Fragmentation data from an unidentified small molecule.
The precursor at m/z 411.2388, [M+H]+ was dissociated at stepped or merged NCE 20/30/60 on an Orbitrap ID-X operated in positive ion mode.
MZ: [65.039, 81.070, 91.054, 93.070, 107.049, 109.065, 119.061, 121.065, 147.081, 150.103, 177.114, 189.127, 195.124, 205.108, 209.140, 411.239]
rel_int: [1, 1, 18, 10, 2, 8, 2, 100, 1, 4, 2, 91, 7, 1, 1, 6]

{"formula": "C23H30N4O3", "smiles": "COc1ccccc1C1(C(=O)NC2CCCN(c3ccn(C)n3)C2=O)CCCCC1"}
